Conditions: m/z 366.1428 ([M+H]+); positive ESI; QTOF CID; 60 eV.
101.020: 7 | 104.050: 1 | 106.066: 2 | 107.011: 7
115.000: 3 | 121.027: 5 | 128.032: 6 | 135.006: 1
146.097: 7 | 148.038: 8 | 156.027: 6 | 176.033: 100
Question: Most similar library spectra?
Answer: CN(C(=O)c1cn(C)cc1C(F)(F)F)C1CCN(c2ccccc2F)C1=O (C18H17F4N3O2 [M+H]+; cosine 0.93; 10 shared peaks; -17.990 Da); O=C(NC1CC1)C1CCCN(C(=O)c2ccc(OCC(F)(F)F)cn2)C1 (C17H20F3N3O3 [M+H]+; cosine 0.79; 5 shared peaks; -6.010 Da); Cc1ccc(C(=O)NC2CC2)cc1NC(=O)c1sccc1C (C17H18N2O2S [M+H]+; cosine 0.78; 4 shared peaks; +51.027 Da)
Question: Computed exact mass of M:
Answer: 365.1351
Question: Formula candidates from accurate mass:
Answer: C12H26ClF2N3O3S (+1.0 ppm), C18H18F3N3O2 (+1.1 ppm), C13H19ClF3N7 (+3.5 ppm), C14H25FN3O3PS (+4.6 ppm); 88 CHNOPSFCl formulas within 10 ppm
Question: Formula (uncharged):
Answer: C18H18F3N3O2
Question: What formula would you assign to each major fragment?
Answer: 176.033 C7H5F3NO+; 148.038 C6H5F3N+
Question: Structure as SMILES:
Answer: Cn1cc(C(=O)NC2CCCN(c3ccccc3)C2=O)c(C(F)(F)F)c1
